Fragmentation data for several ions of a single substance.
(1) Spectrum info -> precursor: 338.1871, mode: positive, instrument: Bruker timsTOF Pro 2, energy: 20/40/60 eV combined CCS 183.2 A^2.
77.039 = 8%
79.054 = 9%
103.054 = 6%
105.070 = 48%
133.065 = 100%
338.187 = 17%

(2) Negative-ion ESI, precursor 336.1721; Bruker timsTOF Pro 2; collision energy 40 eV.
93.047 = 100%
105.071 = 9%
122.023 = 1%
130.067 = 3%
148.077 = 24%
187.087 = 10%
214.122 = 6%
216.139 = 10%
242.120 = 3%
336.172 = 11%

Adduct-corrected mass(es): 337.1798 from 338.1871 as [M+H]+, 337.1794 from 336.1721 as [M-H]-.
{"formula": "C20H23N3O2", "fragments": "from the [M+H]+ precursor, 133.065 C9H9O+, 105.070 C8H9+, 103.054 C8H7+, 79.054 C6H7+, 77.039 C6H5+", "smiles": "Cc1cccc(C(=O)N2CCC(C(=O)Nc3cccnc3)CC2)c1C"}
